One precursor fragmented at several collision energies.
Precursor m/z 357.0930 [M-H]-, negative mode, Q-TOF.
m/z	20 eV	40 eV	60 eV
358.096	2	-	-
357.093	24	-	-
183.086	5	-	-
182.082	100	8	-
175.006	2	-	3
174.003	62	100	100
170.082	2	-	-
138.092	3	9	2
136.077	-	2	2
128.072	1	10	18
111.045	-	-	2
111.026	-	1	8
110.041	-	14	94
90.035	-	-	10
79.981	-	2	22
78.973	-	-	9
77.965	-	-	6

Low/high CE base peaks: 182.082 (C9H12NO3-) / 174.003 (C6H5FNO2S-).
Fragment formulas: 182.082 C9H12NO3-, 174.003 C6H5FNO2S-, 128.072 C6H10NO2-, 79.981 H2NO2S-
Proposed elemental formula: C15H19FN2O5S
SMILES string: O=C(CCNS(=O)(=O)c1ccc(F)cc1)NC(CC1CC1)C(=O)O
